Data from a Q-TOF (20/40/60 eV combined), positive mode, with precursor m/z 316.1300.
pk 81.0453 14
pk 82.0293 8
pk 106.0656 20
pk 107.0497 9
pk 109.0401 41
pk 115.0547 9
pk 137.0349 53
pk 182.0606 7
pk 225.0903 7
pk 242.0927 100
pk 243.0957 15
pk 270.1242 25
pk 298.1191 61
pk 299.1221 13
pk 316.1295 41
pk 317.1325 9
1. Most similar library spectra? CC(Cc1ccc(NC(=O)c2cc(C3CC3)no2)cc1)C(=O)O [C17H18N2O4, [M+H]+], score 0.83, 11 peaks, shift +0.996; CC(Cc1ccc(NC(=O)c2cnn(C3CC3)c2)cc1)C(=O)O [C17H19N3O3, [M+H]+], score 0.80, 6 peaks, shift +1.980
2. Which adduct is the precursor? [M+H]+
3. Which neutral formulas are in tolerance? C19H16F3N (-2.4 ppm), C16H17N3O4 (+2.6 ppm), C12H23ClFNO5 (-6.8 ppm), C16H20ClF2NO (+8.2 ppm); 43 CHNOPSFCl formulas within 10 ppm
4. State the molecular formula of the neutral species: C16H17N3O4
5. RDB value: 10
6. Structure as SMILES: COc1ccc(C(=O)Nc2ccc(CC(C)C(=O)O)cc2)nn1
